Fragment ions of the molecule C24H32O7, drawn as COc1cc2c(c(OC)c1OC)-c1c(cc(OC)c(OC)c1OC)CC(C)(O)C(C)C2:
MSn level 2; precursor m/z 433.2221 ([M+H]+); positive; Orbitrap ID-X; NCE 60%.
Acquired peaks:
[257.081:407];
[270.089:356] [C16H14O4+];
[273.076:303];
[284.105:423] [C17H16O4+];
[285.076:462];
[300.099:523] [C17H16O5+];
[307.133:581];
[315.123:312] [C18H19O5+];
[322.157:477] [C21H22O3+];
[323.128:1000] [C20H19O4+];
[338.152:852] [C21H22O4+];
[339.123:356] [C20H19O5+]
